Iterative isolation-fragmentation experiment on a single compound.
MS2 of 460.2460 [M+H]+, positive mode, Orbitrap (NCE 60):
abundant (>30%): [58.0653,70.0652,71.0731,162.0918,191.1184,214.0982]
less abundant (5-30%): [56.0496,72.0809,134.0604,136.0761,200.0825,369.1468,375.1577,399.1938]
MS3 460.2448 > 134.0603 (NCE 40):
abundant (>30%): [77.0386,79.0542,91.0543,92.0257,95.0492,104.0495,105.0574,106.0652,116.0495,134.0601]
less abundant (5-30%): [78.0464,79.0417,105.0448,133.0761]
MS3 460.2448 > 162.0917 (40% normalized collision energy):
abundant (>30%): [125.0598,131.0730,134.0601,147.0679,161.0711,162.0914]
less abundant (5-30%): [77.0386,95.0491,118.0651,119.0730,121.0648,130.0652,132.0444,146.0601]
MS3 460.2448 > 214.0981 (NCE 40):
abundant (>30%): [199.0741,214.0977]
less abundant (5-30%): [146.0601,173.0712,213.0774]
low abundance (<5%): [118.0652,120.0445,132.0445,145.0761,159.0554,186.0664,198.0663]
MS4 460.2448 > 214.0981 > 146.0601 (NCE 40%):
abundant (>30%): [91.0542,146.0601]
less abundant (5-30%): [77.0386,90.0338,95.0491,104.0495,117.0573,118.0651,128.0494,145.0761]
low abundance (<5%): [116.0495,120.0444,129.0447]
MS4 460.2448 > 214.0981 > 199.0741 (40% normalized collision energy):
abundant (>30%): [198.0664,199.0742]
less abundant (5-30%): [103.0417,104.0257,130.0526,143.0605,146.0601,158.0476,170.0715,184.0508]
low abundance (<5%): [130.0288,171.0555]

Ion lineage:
C25H30N7O2+ -(C17H22N6O)-> C8H8NO+
C25H30N7O2+ -(C15H18N6O)-> C10H12NO+
Which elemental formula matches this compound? C25H29N7O2. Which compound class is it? Piperazines. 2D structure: COc1cc(N2CCN(C)CC2)ccc1Nc1ncc2c(n1)N(C)c1ccccc1C(=O)N2C. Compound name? ERK5-IN-1.
